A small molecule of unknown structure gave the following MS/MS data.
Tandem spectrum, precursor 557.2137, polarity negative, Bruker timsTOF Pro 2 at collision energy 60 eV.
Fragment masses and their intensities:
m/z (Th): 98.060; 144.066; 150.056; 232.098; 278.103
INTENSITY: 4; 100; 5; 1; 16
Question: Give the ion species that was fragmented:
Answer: [2M-H]-
Question: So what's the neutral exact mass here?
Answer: 279.1107
Question: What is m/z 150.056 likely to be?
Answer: C8H8NO2-
Question: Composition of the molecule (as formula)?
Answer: C14H17NO5
Question: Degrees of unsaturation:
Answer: 7
Question: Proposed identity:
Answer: 4-hydroxy-1-[2-(4-hydroxyphenyl)acetyl]piperidine-4-carboxylic acid
Question: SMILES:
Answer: O=C(Cc1ccc(O)cc1)N1CCC(O)(C(=O)O)CC1
